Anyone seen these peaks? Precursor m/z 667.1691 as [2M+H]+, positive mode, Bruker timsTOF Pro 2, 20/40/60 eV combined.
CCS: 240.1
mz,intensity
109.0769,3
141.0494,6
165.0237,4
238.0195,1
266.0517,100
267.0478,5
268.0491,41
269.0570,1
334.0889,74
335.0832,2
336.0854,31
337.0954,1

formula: C15H16ClN5S
groups: thioether, benzene ring, imidazole, aryl chloride
smiles: Cn1c(SCCCn2ccnc2)nnc1-c1cccc(Cl)c1
